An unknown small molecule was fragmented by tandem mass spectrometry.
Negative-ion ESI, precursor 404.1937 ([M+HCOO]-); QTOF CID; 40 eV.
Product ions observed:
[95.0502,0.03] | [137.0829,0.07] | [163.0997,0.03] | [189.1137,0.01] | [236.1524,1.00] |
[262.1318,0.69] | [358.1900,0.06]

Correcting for [M+HCOO]-, the parent compound comes out at 404.1937 - 44.9982 = 359.1955 Da.
Taking C18H25N5O3 from the 41 candidates at 10 ppm (-0.7 ppm error, RDBE 9).
Peak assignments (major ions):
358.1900 C18H24N5O3-, loss of formic acid from the adduct (CH2O2)
262.1318 C12H16N5O2-, loss of C7H10O3
236.1524 C11H18N5O-, loss of C8H8O4
163.0997 C8H11N4-, loss of C11H15NO5
137.0829 C6H9N4-, loss of C13H17NO5
95.0502 C6H7O-, loss of C13H19N5O4
Matched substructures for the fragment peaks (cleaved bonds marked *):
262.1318 *C(=O)NC1CCOCC1Nc1cc(N(C)C)ncn1
236.1524 *NC1CCOCC1Nc1cc(N(C)C)ncn1
163.0997 *CC(*)Nc1cc(N(C)C)ncn1
137.0829 *Nc1cc(N(C)C)ncn1
We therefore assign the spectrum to Cc1ccoc1CC(=O)NC1CCOCC1Nc1cc(N(C)C)ncn1, a compound of formula C18H25N5O3.
